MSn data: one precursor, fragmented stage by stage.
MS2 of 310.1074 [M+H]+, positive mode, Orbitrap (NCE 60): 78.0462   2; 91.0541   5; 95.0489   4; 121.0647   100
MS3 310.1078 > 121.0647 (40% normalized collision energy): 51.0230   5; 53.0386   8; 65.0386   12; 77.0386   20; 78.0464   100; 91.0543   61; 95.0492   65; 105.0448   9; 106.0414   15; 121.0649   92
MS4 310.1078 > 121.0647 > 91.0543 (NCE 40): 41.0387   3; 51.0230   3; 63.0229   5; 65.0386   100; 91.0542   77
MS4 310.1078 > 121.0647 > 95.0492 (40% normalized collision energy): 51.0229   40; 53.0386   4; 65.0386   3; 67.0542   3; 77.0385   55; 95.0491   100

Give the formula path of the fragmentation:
C18H16NO4+ -(C10H7NO3)-> C8H9O+ -(CH2O)-> C7H7+
C18H16NO4+ -(C10H7NO3)-> C8H9O+ -(C2H2)-> C6H7O+
Formula	C18H15NO4
Class	Quinolines and derivatives / 1-benzylquinolines
Name	BQCA
Smiles	c1cc(OC)ccc1Cn1cc(C(=O)O)c(=O)c2ccccc21
